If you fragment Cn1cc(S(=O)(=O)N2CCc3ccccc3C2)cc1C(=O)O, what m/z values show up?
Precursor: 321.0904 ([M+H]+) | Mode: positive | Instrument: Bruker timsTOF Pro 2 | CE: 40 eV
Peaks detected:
ProductMz | abundance | assignment
:-: | :-: | :-:
105.070 | 0.02 | C8H9+
124.040 | 0.13 | C6H6NO2+
130.066 | 0.03 | C9H8N+
132.081 | 0.30 | C9H10N+
140.035 | 1.00 | 
188.002 | 0.27 | C6H6NO4S+
CCS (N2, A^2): 170.9
